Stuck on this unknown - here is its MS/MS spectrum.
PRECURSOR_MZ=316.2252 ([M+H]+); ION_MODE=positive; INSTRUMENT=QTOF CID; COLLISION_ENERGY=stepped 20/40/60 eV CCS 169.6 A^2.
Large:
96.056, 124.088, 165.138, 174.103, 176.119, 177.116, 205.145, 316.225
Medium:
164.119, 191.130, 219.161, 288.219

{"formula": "C16H25N7", "smiles": "CCn1nnc(C)c1CN1CCCC1c1ccc(N(C)C)nn1"}
